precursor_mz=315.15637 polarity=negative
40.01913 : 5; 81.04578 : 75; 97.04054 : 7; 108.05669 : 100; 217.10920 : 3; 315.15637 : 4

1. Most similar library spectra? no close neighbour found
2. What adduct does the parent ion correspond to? [M-H]-
3. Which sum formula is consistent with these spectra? C15H20N6O2
4. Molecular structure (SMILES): Cc1ncc(NC(=O)NC2CCCC2Oc2cnn(C)c2)cn1
5. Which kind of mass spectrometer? Orbitrap ID-X, MSn scans merged into one pseudo-MS2
6. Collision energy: NCE 15/20/40/60 merged
